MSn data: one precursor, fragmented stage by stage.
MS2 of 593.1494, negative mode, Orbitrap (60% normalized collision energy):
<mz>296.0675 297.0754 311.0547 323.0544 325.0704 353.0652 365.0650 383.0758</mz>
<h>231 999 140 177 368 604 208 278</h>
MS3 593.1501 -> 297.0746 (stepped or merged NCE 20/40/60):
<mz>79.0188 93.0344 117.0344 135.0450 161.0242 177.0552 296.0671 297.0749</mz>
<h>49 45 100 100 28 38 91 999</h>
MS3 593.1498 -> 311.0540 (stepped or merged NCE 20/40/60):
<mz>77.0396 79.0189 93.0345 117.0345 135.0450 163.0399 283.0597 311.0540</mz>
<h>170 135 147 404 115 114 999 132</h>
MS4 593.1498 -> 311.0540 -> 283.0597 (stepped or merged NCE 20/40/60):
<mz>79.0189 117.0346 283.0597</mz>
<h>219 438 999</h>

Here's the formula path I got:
C27H29O15- -(C10H16O10)-> C17H13O5-
C27H29O15- -(C10H18O9)-> C17H11O6- -(CO)-> C16H11O5-
How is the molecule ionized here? [M-H]-. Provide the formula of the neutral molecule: C27H30O15. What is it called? Vicenin 2. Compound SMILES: O=c1cc(-c2ccc(O)cc2)oc2c(C3OC(CO)C(O)C(O)C3O)c(O)c(C3OC(CO)C(O)C(O)C3O)c(O)c12.
